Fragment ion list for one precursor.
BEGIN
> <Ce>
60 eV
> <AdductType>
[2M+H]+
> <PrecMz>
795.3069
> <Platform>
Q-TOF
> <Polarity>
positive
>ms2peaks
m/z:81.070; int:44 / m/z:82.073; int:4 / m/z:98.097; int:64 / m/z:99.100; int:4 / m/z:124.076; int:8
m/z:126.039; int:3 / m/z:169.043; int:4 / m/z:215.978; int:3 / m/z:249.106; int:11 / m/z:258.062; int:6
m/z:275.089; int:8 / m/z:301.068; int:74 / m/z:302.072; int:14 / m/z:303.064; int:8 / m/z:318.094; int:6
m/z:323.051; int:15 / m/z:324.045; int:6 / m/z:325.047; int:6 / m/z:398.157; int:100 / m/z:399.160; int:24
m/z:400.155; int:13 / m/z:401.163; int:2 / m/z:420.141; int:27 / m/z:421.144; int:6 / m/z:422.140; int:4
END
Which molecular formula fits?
C18H27N3O3S2
What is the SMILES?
CC12CC(CN1C(=O)NCCc1ccc(S(=O)(=O)N3CCCCC3)s1)C2
Any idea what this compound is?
1-methyl-N-{2-[5-(piperidine-1-sulfonyl)thiophen-2-yl]ethyl}-2-azabicyclo[2.1.1]hexane-2-carboxamide
